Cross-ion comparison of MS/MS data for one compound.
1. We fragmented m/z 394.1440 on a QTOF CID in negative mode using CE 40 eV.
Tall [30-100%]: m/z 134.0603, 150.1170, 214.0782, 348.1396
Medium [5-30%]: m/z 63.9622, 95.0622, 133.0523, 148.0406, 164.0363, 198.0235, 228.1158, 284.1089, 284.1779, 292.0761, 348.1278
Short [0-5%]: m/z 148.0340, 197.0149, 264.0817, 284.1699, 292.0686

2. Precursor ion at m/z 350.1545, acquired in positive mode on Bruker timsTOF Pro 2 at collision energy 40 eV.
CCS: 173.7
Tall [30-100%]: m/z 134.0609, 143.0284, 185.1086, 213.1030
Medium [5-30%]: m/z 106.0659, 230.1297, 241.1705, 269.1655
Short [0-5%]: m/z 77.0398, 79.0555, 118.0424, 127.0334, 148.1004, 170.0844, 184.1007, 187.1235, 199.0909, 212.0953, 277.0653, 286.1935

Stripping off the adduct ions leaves 349.1458 from 394.1440 as [M+HCOO]-; 349.1472 from 350.1545 as [M+H]+.
Which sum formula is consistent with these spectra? C17H23N3O3S
Assigned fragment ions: from the [M+H]+ precursor, 199.0909 C9H15N2OS+, 143.0284 C5H7N2OS+, 134.0609 C8H8NO+, 106.0659 C7H8N+, 79.0555 C6H7+
Resolved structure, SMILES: c1(S(=O)(=O)Cc2cccc(C(N)=O)c2)nc(C)c(C)n1CC(C)C
Known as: 3-({[4,5-dimethyl-1-(2-methylpropyl)-1H-imidazol-2-yl]sulfonyl}methyl)benzamide
